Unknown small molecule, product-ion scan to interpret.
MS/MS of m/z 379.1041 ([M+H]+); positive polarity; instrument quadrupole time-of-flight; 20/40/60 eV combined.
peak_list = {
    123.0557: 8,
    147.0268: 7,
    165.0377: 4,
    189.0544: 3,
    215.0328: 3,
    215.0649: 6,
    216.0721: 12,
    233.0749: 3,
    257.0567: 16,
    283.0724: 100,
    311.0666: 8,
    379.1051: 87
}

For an [M+H]+ ion, the uncharged species has mass 379.1041 - 1.0073 = 378.0968 Da.
My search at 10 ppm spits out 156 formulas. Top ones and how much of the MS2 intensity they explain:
C11H16ClFN8O4 +0.3 ppm, 100%
C12H14N10O3S -0.7 ppm, 100%
C10H16FN8O5P +0.8 ppm, 100%
C17H16F2N4O2S +1.6 ppm, 100%
Fragment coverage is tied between C17H16F2N4O2S and C12H14N10O3S; the assignment is C17H16F2N4O2S (+1.6 ppm, RDBE 11).
Reading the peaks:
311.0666 C14H13F2N2O2S+, loss of C3H4N2
283.0724 C13H13F2N2OS+, loss of C4H4N2O
257.0567 C11H11F2N2OS+, loss of C6H6N2O
216.0721 C12H12N2S+, loss of C5H5F2N2O2
123.0557 C6H7N2O+, loss of C11H10F2N2OS
Candidate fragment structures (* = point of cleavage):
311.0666 *C(C)C(=O)Nc1nc(-c2ccc(OC(F)F)cc2)c(C)s1
257.0567 *Nc1nc(-c2ccc(OC(F)F)cc2)c(C)s1
123.0557 *C(=O)C(C)n1ccnc1
Note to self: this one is Cc1sc(NC(=O)C(C)n2ccnc2)nc1-c1ccc(OC(F)F)cc1, C17H16F2N4O2S.
